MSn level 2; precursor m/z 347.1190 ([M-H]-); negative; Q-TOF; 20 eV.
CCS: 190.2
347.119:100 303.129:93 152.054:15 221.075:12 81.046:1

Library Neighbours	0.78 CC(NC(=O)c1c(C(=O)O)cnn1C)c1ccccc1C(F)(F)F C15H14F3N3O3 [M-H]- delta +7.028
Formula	C16H20N4O3S
Neutral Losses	CO2 (carbon dioxide) to 303.129
Smiles	CC(NC(=O)c1c(C(=O)O)cnn1C)c1nc2c(s1)CCCCC2
